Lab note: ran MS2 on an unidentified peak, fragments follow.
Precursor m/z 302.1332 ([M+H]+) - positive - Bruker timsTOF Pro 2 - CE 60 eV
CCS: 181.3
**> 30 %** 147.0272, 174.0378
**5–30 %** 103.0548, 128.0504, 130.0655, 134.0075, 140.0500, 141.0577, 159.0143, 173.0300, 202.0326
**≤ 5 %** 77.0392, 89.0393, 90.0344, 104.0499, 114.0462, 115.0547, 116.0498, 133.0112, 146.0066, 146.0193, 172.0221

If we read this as [M+H]+, the neutral should be 302.1332 - 1.0073 = 301.1259 Da.
10 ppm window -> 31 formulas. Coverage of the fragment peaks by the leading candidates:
C10H18F3N3O4 +3.3 ppm, 74%
C16H19N3OS +3.5 ppm, 92%
C9H16FN9S +8.6 ppm, 90%
Fragment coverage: C16H19N3OS equals C9H16FN9S. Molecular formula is C16H19N3OS (+3.5 ppm, RDBE 9).
Subformula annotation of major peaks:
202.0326 C11H8NOS+, loss of C5H12N2
174.0378 C10H8NS+, loss of C6H12N2O
173.0300 C10H7NS+, loss of C6H13N2O
159.0143 C9H5NS+, loss of C7H15N2O
141.0577 C10H7N+, loss of C6H13N2OS
140.0500 C10H6N+, loss of C6H14N2OS
130.0655 C9H8N+, loss of C7H12N2OS
128.0504 C9H6N+, loss of C7H14N2OS
89.0393 C7H5+, loss of C9H15N3OS
Answer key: 1-methyl-4-[4-(4-methyl-1,3-thiazol-2-yl)benzoyl]piperazine (C16H19N3OS); SMILES Cc1csc(-c2ccc(C(=O)N3CCN(C)CC3)cc2)n1
